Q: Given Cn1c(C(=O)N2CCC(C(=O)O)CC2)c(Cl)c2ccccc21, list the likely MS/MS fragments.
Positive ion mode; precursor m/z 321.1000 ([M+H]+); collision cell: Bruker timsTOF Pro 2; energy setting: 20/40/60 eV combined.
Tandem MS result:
{"mass_to_charge": [123.0002,156.0663,164.0271,192.0220,321.1012], "int": [43,4,18,100,14], "annotation": ["","C7H10NO3+","C9H7ClN+","C10H7ClNO+","C16H18ClN2O3+"]}
